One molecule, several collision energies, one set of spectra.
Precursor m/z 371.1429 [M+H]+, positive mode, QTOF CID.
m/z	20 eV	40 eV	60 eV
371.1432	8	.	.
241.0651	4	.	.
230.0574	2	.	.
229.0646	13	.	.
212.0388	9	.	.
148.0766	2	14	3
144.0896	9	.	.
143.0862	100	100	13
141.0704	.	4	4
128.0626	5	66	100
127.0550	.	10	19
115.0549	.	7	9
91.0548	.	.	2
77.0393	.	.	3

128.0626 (C10H8+) becomes the base peak at high energy, while 143.0862 (C11H11+) holds that role at low energy.
Question: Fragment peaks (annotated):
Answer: 148.0766 C9H10NO+, 143.0862 C11H11+, 128.0626 C10H8+, 127.0550 C10H7+
Question: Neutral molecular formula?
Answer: C20H22N2O3S
Question: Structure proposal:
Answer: CC(=O)Nc1cc(S(=O)(=O)N2CC3CCC2c2ccccc23)ccc1C
Question: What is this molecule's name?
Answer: N-{5-[(1S,8S)-9-azatricyclo[6.2.2.0,2,7]dodeca-2,4,6-triene-9-sulfonyl]-2-methylphenyl}acetamide
